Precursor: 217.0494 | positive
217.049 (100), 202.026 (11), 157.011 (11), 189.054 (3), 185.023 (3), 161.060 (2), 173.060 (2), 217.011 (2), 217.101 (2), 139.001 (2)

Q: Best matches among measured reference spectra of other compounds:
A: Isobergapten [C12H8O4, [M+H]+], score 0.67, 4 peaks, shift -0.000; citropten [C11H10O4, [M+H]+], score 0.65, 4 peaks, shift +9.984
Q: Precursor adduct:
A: [M+H]+
Q: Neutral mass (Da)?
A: 216.0423
Q: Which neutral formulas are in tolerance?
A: C10H10F2OS (+0.4 ppm), C12H8O4 (-0.6 ppm), C7H9ClN4O2 (+3.3 ppm), C5H14ClN2O3P (-4.3 ppm), C7H11F3O2S (-4.9 ppm); 6 CHNOPSFCl formulas within 5 ppm
Q: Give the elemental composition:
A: C12H8O4
Q: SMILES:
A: COc1c2occc2cc2ccc(=O)oc12
Q: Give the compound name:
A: methoxsalen
Q: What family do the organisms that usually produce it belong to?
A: Apiaceae
Q: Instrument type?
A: Orbitrap ID-X
Q: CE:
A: 20% (normalized)
